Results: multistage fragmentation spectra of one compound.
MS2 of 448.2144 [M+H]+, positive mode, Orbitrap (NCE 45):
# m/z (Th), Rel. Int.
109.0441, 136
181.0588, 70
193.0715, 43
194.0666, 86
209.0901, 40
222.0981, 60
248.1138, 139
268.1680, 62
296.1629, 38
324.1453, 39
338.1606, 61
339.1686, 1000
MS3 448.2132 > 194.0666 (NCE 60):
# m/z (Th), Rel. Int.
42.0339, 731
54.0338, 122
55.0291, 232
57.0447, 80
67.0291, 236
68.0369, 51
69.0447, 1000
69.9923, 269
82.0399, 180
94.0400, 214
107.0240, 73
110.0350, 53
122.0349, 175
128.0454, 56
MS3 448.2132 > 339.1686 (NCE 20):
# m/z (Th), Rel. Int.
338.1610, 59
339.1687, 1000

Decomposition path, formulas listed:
C25H27FN5O2+ -(C18H19F)-> C7H8N5O2+
C25H27FN5O2+ -(C7H6F)-> C18H21N5O2+
Question: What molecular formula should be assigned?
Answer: C25H26FN5O2
Question: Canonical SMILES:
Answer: Cn1c(=O)[nH]c(=O)c2c1nc(N1CCC(Cc3ccccc3)CC1)n2Cc1ccccc1F
